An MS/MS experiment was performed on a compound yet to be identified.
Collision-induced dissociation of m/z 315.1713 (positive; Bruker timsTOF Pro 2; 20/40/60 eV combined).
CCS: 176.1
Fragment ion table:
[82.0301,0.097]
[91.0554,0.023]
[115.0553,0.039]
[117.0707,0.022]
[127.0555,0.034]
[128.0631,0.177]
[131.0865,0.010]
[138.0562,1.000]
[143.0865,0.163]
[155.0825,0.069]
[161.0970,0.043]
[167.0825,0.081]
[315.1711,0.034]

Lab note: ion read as [M+H]+, so M = 315.1713 - 1.0073 = 314.1640 Da.
Even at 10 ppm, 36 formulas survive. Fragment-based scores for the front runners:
C15H23FN2O4 -0.5 ppm, 76%
C11H22N8OS +0.9 ppm, 98%
C18H22N2O3 +3.1 ppm, 100%
C12H23N6O2P +6.4 ppm, 98%
C11H19FN8O2 +8.0 ppm, 98%
On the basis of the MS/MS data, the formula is C18H22N2O3 (+3.1 ppm; 9 rings and double bonds).
Fragments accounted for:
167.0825 C8H11N2O2+, loss of C10H12O
161.0970 C11H13O+, loss of C7H10N2O2
155.0825 C7H11N2O2+, loss of C11H12O
143.0865 C11H11+, loss of C7H12N2O3
138.0562 C7H8NO2+, loss of C11H15NO
128.0631 C10H8+, loss of C8H15N2O3
127.0555 C10H7+, loss of C8H16N2O3
115.0553 C9H7+, loss of C9H16N2O3
82.0301 C4H4NO+, loss of C14H19NO2
Assigned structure CCc1onc(C)c1C(=O)NCC1CCOC1c1ccccc1; molecular formula C18H22N2O3.
